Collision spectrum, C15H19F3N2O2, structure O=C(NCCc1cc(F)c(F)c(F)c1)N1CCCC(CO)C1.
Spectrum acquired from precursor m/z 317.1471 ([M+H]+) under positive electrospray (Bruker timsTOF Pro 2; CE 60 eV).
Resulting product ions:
MODERATE (5-30%): 79.0545 [C6H7+]; 159.0418 [C8H6F3+]; 99.0233; 147.0357; 109.0453 [C7H6F+]; 70.0659 [C4H8N+]; 133.0266 [C6H4F3+]
MAJOR (30-100%): 98.0972 [C6H12N+]; 119.0295 [C8H4F+]; 116.1075 [C6H14NO+]; 139.0357 [C8H5F2+]; 81.0705 [C6H9+]
Ion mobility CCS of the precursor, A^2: 161.2
